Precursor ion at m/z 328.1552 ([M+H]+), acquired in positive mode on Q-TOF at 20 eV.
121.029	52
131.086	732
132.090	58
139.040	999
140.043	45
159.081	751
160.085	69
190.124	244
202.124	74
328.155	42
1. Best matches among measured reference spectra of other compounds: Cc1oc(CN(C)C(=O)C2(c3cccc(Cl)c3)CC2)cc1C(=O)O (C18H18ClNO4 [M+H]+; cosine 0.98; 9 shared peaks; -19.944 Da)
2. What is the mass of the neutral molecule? 327.1471
3. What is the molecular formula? C19H21NO4
4. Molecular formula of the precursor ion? C19H22NO4+
5. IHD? 10
6. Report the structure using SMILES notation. c1ccc(C)c(C2(C(=O)N(C)Cc3cc(C(=O)O)c(C)o3)CC2)c1
7. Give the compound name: 2-methyl-5-({N-methyl-1-[1-(2-methylphenyl)cyclopropyl]formamido}methyl)furan-3-carboxylic acid
